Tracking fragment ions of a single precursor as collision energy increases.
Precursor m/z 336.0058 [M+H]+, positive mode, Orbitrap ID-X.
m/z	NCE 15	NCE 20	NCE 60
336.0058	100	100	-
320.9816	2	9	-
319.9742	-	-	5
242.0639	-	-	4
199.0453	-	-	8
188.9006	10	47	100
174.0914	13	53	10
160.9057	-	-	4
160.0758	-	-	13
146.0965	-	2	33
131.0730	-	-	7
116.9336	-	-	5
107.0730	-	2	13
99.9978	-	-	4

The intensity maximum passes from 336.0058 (C15H15BrNOS+) at low energy to 188.9006 (C5H2BrOS+) at high energy.
Exercise: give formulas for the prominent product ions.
188.9006 C5H2BrOS+, 174.0914 C11H12NO+, 160.0758 C10H10NO+, 146.0965 C10H12N+, 107.0730 C7H9N+
Top-ranked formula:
C15H14BrNOS
Output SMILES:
CN(C)c1ccc(C=CC(=O)c2ccc(Br)s2)cc1
